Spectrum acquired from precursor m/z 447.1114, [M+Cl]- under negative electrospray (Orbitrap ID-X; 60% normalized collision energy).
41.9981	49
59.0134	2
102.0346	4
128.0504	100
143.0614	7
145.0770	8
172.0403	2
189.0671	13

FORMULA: C25H20N2O4
PRECURSOR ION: C25H20ClN2O4-
FRAGMENTS: 189.0671 C10H9N2O2-; 128.0504 C9H6N-; 41.9981 CNO-
SMILES: N#Cc1ccc(C(CC(=O)O)NC(=O)OCC2c3ccccc3-c3ccccc32)cc1
